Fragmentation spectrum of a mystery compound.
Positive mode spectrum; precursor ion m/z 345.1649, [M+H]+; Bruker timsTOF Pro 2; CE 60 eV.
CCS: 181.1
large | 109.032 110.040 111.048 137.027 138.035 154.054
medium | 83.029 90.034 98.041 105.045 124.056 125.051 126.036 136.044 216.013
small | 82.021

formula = C16H25FN2O3S
groups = amide, aniline nitrogen, sulfonamide, benzene ring, aryl fluoride
smiles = CC(C)CN(CC(C)C)C(=O)c1ccc(F)c(NS(C)(=O)=O)c1
name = 4-fluoro-3-methanesulfonamido-N,N-bis(2-methylpropyl)benzamide
